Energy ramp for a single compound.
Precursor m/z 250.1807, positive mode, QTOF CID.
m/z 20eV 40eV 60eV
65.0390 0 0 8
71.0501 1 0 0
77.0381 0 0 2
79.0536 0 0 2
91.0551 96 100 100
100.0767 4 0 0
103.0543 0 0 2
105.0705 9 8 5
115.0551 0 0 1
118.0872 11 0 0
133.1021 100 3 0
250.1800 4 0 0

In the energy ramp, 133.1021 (C10H13+) starts as the base peak and 91.0551 (C7H7+) ends as it.
What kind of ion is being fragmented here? [M+H]+. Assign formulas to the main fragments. 133.1021 C10H13+; 118.0872 C5H12NO2+; 91.0551 C7H7+. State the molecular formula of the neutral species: C15H23NO2. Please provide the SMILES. CC(C)C(NCC1(O)CCOC1)c1ccccc1.
